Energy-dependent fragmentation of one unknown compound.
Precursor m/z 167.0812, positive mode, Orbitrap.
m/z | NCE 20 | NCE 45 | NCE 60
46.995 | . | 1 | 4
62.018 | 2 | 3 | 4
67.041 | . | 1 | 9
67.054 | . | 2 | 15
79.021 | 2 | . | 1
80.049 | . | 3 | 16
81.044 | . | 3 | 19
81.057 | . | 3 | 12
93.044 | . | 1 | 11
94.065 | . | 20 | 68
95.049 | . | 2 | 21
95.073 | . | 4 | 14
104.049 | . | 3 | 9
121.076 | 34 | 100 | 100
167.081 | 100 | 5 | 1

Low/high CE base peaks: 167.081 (C8H11N2O2+) / 121.076 (C7H9N2+).
Adduct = [M+H]+
Fragments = 121.076 C7H9N2+; 94.065 C6H8N+; 93.044 C5H5N2+; 81.044 C4H5N2+; 80.049 C5H6N+; 67.054 C5H7+
Formula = C8H10N2O2
Smiles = O=C(O)C1CCCc2[nH]ncc21
